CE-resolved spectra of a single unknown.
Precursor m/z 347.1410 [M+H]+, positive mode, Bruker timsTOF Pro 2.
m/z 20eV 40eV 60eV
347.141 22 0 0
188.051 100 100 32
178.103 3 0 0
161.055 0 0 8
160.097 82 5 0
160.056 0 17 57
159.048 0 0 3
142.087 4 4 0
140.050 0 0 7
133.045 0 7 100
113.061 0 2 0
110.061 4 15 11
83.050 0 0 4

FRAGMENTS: 188.051 C11H7FNO+, 160.097 C7H14NO3+, 160.056 C10H7FN+, 110.061 C6H8NO+
FORMULA: C18H19FN2O4
SMILES: COCC1(C(=O)O)CCN(C(=O)c2c[nH]cc2-c2ccc(F)cc2)C1
